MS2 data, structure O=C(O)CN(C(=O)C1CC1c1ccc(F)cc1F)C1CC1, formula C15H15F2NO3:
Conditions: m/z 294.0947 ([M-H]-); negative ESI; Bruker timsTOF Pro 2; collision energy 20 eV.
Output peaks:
113.021; 3 C6H3F2- / 127.037; 4 C7H5F2- / 133.046; 2 C9H6F- / 145.046; 5 C10H6F- / 173.077; 39 / 174.075; 5 / 175.052; 3 / 179.031; 5 C10H5F2O- / 180.039; 4 C10H6F2O- / 181.046; 3 / 190.066; 3 / 202.067; 4 C12H9FNO- / 202.104; 3 C13H13FN- / 210.074; 3 C11H10F2NO- / 215.076; 3 C13H10FNO- / 230.098; 100 C14H13FNO- / 250.105; 5 C14H14F2NO- / 294.095; 93 C15H14F2NO3-
Collision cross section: 166.1
